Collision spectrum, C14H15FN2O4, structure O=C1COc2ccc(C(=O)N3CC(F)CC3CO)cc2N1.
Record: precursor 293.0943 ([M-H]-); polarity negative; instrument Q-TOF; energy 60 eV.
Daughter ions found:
  (89.026 5)
  (92.025 4) [C6H4O-]
  (106.030 48) [C6H4NO-]
  (117.022 33) [C7H3NO-]
  (118.030 52) [C7H4NO-]
  (119.038 100) [C7H5NO-]
  (120.046 36) [C7H6NO-]
  (131.038 2) [C8H5NO-]
  (145.040 6) [C8H5N2O-]
  (146.023 6) [C8H4NO2-]
  (147.032 22) [C8H5NO2-]
  (148.041 26) [C8H6NO2-]
  (201.032 7)
  (211.054 3)
  (213.065 3)
  (213.070 6)
